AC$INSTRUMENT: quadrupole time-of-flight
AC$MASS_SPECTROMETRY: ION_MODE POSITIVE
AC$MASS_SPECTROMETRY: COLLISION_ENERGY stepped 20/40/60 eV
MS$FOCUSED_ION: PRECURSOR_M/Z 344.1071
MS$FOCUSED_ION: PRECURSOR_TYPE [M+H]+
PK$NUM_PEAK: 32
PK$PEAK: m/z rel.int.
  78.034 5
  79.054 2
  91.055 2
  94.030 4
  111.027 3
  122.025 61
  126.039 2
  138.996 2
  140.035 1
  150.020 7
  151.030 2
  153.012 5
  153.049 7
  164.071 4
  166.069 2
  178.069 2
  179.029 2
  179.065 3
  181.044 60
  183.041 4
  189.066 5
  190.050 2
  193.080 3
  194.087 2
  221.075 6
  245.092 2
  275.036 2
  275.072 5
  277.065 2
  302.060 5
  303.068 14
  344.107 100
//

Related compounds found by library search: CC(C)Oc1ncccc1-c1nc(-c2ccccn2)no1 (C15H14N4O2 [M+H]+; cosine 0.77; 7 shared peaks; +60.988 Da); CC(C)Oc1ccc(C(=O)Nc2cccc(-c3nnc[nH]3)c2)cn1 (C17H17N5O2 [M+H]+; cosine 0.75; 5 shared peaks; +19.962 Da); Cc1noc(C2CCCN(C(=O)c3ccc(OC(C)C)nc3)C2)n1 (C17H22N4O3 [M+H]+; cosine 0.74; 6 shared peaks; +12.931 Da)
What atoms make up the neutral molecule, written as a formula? C17H17N3O3S
Elemental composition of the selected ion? C17H18N3O3S+
Major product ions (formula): 303.068 C14H13N3O3S+, 181.044 C8H9N2OS+, 153.049 C7H9N2S+, 150.020 C7H4NO3+, 122.025 C6H4NO2+
Detected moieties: carboxylic acid; amide; pyridine; thiazole
Molecular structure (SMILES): C=CCN(C(=O)c1ccc(C(=O)O)cn1)c1nc2c(s1)CCCC2
